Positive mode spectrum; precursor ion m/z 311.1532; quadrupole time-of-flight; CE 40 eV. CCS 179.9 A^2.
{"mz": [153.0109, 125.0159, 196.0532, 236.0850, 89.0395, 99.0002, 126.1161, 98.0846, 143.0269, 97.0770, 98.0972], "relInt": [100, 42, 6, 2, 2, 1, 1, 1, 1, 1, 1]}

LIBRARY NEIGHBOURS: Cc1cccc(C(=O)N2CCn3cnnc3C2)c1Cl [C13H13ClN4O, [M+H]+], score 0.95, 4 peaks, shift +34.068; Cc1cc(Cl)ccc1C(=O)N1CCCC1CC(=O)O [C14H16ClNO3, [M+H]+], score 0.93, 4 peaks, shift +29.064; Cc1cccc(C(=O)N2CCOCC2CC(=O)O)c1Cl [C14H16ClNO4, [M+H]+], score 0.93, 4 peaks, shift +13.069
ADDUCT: [M+H]+
FORMULA: C16H23ClN2O2
PRECURSOR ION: C16H24ClN2O2+
FRAGMENTS: 196.0532 C10H11ClNO+, 153.0109 C8H6ClO+, 125.0159 C7H6Cl+
DIAGNOSTIC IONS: 125.0159 = chlorobenzyl
SMILES: Cc1cc(Cl)cc(C(=O)N2CCN(CC(C)O)CC2C)c1
